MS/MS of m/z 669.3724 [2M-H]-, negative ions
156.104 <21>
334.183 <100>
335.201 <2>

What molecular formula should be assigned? C19H26FNO3. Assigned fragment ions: 156.104 C8H14NO2-. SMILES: CC(CC(=O)N1CCCC(CCC(=O)O)C1)Cc1cccc(F)c1. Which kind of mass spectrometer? Bruker timsTOF Pro 2. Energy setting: stepped 20/40/60 eV. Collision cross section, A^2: 256.4.
